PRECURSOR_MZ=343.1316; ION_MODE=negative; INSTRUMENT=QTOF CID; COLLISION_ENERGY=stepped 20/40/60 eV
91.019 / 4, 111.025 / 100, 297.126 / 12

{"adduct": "[M+HCOO]-", "candidate_formulas": "C14H19FN2O4 (+1.7 ppm), C11H24Cl2N4O (+2.3 ppm), C14H22N2O3S (-5.8 ppm), C15H20F2N2S (+6.3 ppm), C13H22F3O2P (+8.2 ppm); 33 CHNOPSFCl formulas within 10 ppm", "formula": "C14H19FN2O4", "neutral_losses": "CH2O2 (formic acid from the adduct) to 297.126", "smiles": "O=C(NCCOc1cccc(F)c1)N1CCOC(CO)C1"}
